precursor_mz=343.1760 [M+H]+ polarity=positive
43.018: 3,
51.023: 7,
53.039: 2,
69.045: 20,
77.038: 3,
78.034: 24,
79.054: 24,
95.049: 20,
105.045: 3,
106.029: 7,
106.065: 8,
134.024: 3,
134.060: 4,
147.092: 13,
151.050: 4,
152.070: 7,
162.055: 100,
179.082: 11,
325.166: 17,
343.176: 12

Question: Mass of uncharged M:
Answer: 342.1692
Question: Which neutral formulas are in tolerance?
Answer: C18H22N4O3 (-1.4 ppm), C13H31ClN4S2 (+2.5 ppm), C15H31FO3S2 (-3.3 ppm), C13H25F3N4OS (-4.1 ppm); 25 CHNOPSFCl formulas within 5 ppm
Question: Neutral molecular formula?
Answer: C18H22N4O3
Question: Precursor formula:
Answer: C18H23N4O3+
Question: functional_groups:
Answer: amide; alcohol; pyridine; pyrazole
Question: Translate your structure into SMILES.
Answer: O=C(NC1CC(Cn2cccn2)CC1O)c1cnc2c(c1)CCCO2
Question: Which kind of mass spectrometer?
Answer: Orbitrap ID-X, MSn scans merged into one pseudo-MS2
Question: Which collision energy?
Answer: NCE 20/30/40/60 merged
